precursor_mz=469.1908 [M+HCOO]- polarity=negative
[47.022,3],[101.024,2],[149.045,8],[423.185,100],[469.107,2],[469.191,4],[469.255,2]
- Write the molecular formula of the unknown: C18H32O11
- Which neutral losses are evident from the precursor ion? CH2O2 (formic acid from the adduct) to 423.185
- Can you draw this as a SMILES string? CC(=CCOC1OC(COC2OCC(O)(CO)C2O)C(O)C(O)C1O)C(C)(C)O
- MS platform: Orbitrap ID-X
- CE: NCE 15
